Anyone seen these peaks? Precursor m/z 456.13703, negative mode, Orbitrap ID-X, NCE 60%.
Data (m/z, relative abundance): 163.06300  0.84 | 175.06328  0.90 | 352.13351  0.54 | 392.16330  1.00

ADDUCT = [M+Cl]-
FORMULA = C20H27N3O5S
FRAGMENTS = 392.16330 C19H26N3O4S-; 352.13351 C16H22N3O4S-
RDBE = 9
GROUPS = amide; lactam; sulfonamide; benzene ring; piperidine; pyrrolidine
SMILES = O=C(C1CCN(S(=O)(=O)c2ccc3c(c2)NC(=O)C(CC)O3)CC1)N1CCCC1
NAME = 2-ETHYL-6-{[4-(PYRROLIDINE-1-CARBONYL)PIPERIDIN-1-YL]SULFONYL}-3,4-DIHYDRO-2H-1,4-BENZOXAZIN-3-ONE
